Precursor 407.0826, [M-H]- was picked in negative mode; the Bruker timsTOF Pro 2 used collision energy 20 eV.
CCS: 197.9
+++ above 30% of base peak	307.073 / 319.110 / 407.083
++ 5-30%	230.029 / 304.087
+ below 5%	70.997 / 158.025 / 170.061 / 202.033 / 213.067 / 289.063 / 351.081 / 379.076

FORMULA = C20H16N4O4S
SMILES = c1cc(NC(=O)c2oc3ccccc3c2NC(=O)c2snnc2C)ccc1OC
